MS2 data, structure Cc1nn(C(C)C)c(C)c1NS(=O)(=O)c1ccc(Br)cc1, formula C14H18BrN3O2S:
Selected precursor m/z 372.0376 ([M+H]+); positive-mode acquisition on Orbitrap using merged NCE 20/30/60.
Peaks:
BEGIN PEAKS
1) 42.0337:39
2) 43.0415:8
3) 69.0445:2
4) 70.0523:67
5) 84.0805:3
6) 97.0758:6
7) 110.0712:100
8) 111.0790:17
9) 138.1024:34
10) 152.1182:4
11) 153.1260:11
12) 329.9906:33
13) 372.0370:46
END PEAKS
